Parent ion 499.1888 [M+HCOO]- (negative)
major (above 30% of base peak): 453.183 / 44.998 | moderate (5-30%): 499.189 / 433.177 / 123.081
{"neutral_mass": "454.1922", "candidate_formulas": "C18H32F6N2S2 (-1.1 ppm), C28H26N2O4 (+2.9 ppm), C24H32ClFO5 (-3.6 ppm), C17H32Cl2F4N4O (+3.7 ppm); 103 CHNOPSFCl formulas within 5 ppm", "formula": "C24H32ClFO5", "fragments": "453.183 C24H31ClFO5-, 433.177 C24H30ClO5-, 123.081 C8H11O-", "class": "Steroids and steroid derivatives / Pregnane steroids", "name": "halcinonide", "smiles": "CC1(C)OC2CC3C4CCC5=CC(=O)CCC5(C)C4(F)C(O)CC3(C)C2(C(=O)CCl)O1", "instrument": "Orbitrap ID-X, MSn scans merged into one pseudo-MS2", "collision_energy": "merged NCE 15/20/40/60"}
